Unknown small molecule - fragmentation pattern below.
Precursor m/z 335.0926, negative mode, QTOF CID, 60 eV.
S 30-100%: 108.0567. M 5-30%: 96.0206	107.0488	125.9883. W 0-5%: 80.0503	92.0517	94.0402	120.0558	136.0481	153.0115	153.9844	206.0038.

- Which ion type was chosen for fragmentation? [M-H]-
- Top-ranked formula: C15H17ClN4O3
- What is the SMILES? COc1ccc(C(=O)NCC2CCOC2c2ncn[nH]2)cc1Cl
